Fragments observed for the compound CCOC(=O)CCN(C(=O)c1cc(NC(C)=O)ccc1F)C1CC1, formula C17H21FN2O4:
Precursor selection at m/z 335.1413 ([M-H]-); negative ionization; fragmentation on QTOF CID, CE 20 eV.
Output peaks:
Large (above 30% of base peak): [152.0522 [C8H7FNO-] / 235.0867]
Medium (5-30%): [289.1083 / 335.1413 [C17H20FN2O4-]]
Ion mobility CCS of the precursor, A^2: 187.7
